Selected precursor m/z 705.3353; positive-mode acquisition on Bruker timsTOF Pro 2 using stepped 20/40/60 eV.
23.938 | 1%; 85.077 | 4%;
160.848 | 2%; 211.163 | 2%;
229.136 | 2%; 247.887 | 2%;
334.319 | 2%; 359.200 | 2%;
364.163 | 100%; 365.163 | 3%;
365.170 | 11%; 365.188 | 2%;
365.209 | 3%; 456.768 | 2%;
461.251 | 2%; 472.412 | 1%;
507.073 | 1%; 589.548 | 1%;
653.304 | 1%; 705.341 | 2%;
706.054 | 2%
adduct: [2M+Na]+
formula: C19H23N3O3
rdbe: 10
smiles: O=C(NC1CCCNC1=O)C1CC(=O)N(c2ccc3c(c2)CCC3)C1
